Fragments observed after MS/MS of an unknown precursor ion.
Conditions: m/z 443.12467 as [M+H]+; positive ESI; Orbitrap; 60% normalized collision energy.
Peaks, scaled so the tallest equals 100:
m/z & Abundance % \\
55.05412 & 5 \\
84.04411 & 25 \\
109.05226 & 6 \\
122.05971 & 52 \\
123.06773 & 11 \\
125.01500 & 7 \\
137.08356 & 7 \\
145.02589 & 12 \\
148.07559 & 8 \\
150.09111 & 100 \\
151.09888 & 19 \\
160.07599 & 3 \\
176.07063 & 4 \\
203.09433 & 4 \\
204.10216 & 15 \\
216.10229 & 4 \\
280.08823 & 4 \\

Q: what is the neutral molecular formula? C20H21F3N2O4S. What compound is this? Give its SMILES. CCOc1ccc(N2CC(CNS(=O)(=O)c3ccccc3C(F)(F)F)CC2=O)cc1.
